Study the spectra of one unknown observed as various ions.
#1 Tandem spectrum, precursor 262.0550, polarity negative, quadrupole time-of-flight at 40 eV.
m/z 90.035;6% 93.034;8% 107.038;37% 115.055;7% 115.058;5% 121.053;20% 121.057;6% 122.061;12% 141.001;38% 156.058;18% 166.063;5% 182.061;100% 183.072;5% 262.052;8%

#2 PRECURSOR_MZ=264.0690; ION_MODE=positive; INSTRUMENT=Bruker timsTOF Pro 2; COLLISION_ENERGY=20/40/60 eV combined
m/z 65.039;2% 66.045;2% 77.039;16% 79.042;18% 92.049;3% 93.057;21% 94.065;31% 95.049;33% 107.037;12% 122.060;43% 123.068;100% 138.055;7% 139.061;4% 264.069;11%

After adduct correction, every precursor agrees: 263.0623 from 262.0550 as [M-H]-, 263.0617 from 264.0690 as [M+H]+.
Formula: C13H13NO3S
Fragments: from the [M-H]- precursor, 141.001 C6H5O2S-; 122.061 C7H8NO-; 121.053 C7H7NO-; 107.038 C6H5NO-; 93.034 C6H5O-
Smiles: c1ccccc1S(=O)(=O)Nc1cccc(OC)c1
